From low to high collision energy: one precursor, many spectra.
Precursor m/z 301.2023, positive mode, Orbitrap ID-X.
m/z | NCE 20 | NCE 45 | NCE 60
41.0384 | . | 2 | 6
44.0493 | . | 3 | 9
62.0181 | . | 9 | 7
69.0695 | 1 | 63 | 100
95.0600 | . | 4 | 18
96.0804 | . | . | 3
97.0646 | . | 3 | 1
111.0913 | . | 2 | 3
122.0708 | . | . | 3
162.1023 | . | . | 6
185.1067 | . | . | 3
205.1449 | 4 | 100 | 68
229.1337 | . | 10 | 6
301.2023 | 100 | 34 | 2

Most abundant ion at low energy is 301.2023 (C17H25N4O+); at high energy it is 69.0695 (C5H9+).
What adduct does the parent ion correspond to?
[M+H]+
Which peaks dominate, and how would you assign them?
205.1449 C11H17N4+, 95.0600 C5H7N2+, 69.0695 C5H9+
Formula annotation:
C17H24N4O
Suggested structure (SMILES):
Cc1cc(N2CC3CN(C(=O)C4CCCC4)CC3C2)ncn1
